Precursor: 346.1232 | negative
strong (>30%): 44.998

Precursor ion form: [M+HCOO]-
Molecular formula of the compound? C16H19N3OS
What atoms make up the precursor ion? C17H20N3O3S-
SMILES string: O=C(NCc1cncc(-c2cccs2)c1)NC1CCCC1
MS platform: Orbitrap ID-X
Which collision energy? NCE 15%
